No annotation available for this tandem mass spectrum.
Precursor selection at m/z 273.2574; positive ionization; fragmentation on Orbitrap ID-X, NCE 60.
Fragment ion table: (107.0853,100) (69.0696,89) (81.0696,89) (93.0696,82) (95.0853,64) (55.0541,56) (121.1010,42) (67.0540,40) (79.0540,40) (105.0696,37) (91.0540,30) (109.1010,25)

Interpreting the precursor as [M+H-2H2O]+ gives M = 273.2574 + 35.0139, i.e. 308.2713 Da.
Q: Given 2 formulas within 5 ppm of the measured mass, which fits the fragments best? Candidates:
C20H36O2 -0.9 ppm, 100%
C20H36O2 is favoured by the fragmentation data (-0.9 ppm; RDBE 3).
With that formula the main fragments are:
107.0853 C8H11+, loss of C12H22
95.0853 C7H11+, loss of C13H22
93.0696 C7H9+, loss of C13H24
81.0696 C6H9+, loss of C14H24
69.0696 C5H9+, loss of C15H24
Bond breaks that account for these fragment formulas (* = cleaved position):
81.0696 *CCC(*)(C)C=C
Natural-product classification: Terpenoids > Diterpenoids
Producer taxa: Salvia sclarea, Cistus creticus and 24 more
Best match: Sclareol (C20H36O2), SMILES C=CC(C)(O)CCC1C(C)(O)CCC2C(C)(C)CCCC21C
